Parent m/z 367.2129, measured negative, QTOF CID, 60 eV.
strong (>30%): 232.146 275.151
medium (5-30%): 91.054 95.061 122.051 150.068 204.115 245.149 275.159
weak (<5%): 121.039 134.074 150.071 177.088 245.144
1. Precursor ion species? [M-H]-
2. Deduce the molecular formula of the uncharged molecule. C21H28N4O2
3. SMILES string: c1(CC(=O)NCCC2CN(C(=O)c3cn[nH]c3CC)CC2C)ccccc1
